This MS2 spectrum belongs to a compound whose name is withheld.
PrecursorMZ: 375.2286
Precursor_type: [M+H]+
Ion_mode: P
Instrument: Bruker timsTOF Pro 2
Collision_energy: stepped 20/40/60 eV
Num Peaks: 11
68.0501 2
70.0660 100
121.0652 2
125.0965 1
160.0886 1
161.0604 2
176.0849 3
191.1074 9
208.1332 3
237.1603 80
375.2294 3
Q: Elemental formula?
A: C21H30N2O4
Q: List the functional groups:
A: methoxy; urea; benzene ring; pyrrolidine
Q: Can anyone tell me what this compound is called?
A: 2-(2,4-dimethoxyphenyl)-N-{7,7-dimethyl-2-oxabicyclo[3.2.0]heptan-6-yl}pyrrolidine-1-carboxamide
Q: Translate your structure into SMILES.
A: COc1ccc(C2CCCN2C(=O)NC2C3CCOC3C2(C)C)c(OC)c1
